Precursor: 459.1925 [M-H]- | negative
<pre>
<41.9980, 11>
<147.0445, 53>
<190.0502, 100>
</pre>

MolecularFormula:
C27H28N2O5
Fragment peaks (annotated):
190.0502 C10H8NO3-; 147.0445 C9H7O2-; 41.9980 CNO-
Count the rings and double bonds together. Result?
15
Candidate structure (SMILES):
COc1cc2c(cc1OC)C(c1ccccc1)N(C(=O)NC(Cc1ccccc1)C(=O)O)CC2
Instrument:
Orbitrap ID-X
Collision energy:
NCE 30%
